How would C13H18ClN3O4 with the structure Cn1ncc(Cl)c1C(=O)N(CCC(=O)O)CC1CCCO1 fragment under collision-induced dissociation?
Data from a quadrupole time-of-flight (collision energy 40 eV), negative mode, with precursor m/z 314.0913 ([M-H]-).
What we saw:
abundant, above 30% of base peak at m/z 115.006 [C4H4ClN2-] 87.996.
less abundant, 5-30% at m/z 72.973.
